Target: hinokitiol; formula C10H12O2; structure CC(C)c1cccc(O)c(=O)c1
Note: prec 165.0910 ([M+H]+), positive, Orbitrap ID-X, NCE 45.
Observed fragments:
55.0541:54 91.0540:96[C7H7+] 104.0618:69[C8H8+] 123.0438:92[C7H7O2+] 133.0646:60[C9H9O+] 149.0596:53[C9H9O2+] 150.0675:100[C9H10O2+] 165.0910:60[C10H13O2+]
